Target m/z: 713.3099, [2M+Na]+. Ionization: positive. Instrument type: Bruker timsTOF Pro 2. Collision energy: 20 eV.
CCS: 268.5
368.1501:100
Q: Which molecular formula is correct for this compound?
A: C17H20FN5O2
